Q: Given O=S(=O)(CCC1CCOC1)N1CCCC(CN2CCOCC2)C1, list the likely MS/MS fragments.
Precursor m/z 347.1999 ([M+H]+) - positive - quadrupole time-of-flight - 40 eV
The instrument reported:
mass_to_charge <- c(347.201, 100.076, 163.043, 99.081, 81.071, 97.089, 82.067)
y <- c(100, 48, 47, 26, 15, 11, 10)
